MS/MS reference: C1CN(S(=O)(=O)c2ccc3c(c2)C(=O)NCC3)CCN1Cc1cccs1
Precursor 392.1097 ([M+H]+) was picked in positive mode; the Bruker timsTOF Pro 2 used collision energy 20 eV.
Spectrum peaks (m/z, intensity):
{"msms": [[97.011, 100, "C5H5S+"], [392.111, 41, "C18H22N3O3S2+"], [294.091, 11, "C13H16N3O3S+"], [99.007, 5], [83.060, 3, "C4H7N2+"], [212.039, 2, "C9H10NO3S+"]]}
